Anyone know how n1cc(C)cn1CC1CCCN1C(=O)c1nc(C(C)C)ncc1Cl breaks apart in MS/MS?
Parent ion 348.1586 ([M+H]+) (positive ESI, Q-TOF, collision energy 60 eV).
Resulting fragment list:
# M/Z, Abund, ion
85.9792, 40, 
110.0605, 5, C6H8NO+
112.9903, 100, C4H2ClN2+
154.0181, 3, C6H5ClN3+
155.0376, 23, C7H8ClN2+
169.0530, 3, 
222.0801, 2, C11H13ClN3+
238.1094, 3, C13H12N5+
CCS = 185.4
